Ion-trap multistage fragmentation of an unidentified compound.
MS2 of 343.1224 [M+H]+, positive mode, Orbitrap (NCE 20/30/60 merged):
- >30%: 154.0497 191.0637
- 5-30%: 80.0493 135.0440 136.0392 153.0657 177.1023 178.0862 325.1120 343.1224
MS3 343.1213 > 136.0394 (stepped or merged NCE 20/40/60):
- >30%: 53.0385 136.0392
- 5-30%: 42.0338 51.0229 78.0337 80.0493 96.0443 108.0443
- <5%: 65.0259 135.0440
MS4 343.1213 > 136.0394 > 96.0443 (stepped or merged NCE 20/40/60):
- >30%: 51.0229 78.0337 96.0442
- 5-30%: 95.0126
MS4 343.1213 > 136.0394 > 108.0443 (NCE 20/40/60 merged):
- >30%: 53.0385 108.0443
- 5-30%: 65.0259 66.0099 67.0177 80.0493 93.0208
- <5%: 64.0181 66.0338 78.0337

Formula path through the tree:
C17H19N4O2S+ -(C10H13N3S)-> C7H6NO2+ -(C2O)-> C5H6NO+
C17H19N4O2S+ -(C10H13N3S)-> C7H6NO2+ -(CO)-> C6H6NO+
Molecular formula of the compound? C17H18N4O2S. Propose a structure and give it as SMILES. c1cc(C(=O)NCCc2ccc(-c3cnn(C)c3)s2)c(=O)n(C)c1.
